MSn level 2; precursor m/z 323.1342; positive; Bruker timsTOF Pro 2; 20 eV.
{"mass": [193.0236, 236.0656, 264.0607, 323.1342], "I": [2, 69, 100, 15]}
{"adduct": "[M+H]+", "formula": "C15H19FN4OS", "fragments": "264.0607 C12H11FN3OS+, 236.0656 C11H11FN3S+", "smiles": "CC(C)NC(=O)CN(C)c1nnc(Cc2ccc(F)cc2)s1"}
